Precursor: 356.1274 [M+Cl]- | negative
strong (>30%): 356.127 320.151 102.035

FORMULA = C18H19N5O
FRAGMENTS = 320.151 C18H18N5O-; 102.035 C7H4N-
GROUPS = amide; nitrile; benzene ring; piperidine; pyrimidine
SMILES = N#Cc1ccc(C(=O)NCC2CCN(c3ncccn3)CC2)cc1
INSTRUMENT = Orbitrap ID-X
COLLISION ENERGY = stepped or merged NCE 15/20/60
